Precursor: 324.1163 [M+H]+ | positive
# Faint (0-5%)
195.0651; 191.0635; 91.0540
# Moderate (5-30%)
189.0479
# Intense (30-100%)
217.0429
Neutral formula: C18H17N3OS
Key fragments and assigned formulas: 217.0429 C11H9N2OS+; 191.0635 C10H11N2S+; 189.0479 C10H9N2S+; 91.0540 C7H7+
SMILES: Cc1nc2ccccc2nc1SCC(=O)NCc1ccccc1
Which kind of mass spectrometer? Orbitrap ID-X
Collision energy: NCE 30%
